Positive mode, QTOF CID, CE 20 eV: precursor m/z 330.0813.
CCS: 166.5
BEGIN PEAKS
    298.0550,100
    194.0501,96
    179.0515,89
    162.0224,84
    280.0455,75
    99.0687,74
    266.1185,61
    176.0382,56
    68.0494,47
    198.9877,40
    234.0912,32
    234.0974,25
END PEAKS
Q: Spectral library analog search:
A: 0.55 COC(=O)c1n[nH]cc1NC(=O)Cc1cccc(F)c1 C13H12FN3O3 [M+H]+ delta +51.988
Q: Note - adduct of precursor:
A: [M+H]+
Q: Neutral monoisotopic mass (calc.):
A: 329.0733
Q: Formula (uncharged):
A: C14H16FNO5S
Q: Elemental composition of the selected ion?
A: C14H17FNO5S+
Q: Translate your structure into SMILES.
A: COC1CC(CO)N(S(=O)(=O)c2cc3cc(F)ccc3o2)C1
